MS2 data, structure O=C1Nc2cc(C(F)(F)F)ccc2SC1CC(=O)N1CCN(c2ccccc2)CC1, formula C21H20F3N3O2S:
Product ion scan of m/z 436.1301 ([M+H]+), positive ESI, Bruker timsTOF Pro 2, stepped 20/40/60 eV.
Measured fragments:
(120.081;23)
(163.124;93)
(204.010;80)
(206.006;5)
(218.025;7)
(228.010;5)
(232.005;100)
(234.002;6)
(246.020;9)
(256.004;24)
(274.015;38)
(436.131;87)
